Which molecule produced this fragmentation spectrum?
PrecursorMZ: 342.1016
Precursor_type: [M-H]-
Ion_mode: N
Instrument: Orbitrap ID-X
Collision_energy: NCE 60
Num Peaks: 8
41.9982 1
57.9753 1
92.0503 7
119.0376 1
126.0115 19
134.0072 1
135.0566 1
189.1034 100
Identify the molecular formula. C18H18ClN3O2
Compound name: N-(3-chlorophenyl)-N'-[4-(1-pyrrolidinylcarbonyl)phenyl]urea
Structural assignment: O=C(Nc1ccc(C(=O)N2CCCC2)cc1)Nc1cccc(Cl)c1
